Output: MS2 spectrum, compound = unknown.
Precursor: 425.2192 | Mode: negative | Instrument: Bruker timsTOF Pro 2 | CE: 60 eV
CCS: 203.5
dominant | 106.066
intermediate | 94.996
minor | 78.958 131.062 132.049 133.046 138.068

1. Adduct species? [M+HCOO]-
2. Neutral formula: C22H28N4O2
3. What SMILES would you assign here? Cc1ccncc1CC(=O)NCC1CCCN(C(=O)Cc2cnccc2C)C1
